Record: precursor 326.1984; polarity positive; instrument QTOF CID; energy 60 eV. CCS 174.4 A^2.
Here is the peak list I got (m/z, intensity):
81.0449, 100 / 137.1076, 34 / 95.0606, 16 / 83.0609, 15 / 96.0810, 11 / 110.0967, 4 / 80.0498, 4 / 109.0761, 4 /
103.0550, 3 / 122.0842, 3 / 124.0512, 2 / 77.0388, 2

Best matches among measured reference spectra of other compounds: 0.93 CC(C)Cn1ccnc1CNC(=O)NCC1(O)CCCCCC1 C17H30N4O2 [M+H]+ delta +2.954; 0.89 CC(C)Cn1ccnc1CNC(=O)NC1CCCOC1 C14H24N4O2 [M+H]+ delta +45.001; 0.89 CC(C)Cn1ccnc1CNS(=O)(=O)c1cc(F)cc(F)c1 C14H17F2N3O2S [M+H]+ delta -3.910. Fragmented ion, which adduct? [M+H]+. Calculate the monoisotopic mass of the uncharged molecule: 325.1903. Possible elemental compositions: C15H24FN5O2 (-0.9 ppm), C18H23N5O (+2.7 ppm), C15H29F2NO2S (+7.4 ppm), C15H33ClNO2P (-8.1 ppm); 21 CHNOPSFCl formulas within 10 ppm. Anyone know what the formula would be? C18H23N5O. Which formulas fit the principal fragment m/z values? 137.1076 C8H13N2+, 109.0761 C6H9N2+, 103.0550 C8H7+, 95.0606 C5H7N2+, 83.0609 C4H7N2+, 81.0449 C4H5N2+, 80.0498 C5H6N+. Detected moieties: nitrile, urea, benzene ring, imidazole. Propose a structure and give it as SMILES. CC(C)Cn1ccnc1CNC(=O)NCCc1cccc(C#N)c1. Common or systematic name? 1-[2-(3-cyanophenyl)ethyl]-3-{[1-(2-methylpropyl)-1H-imidazol-2-yl]methyl}urea.
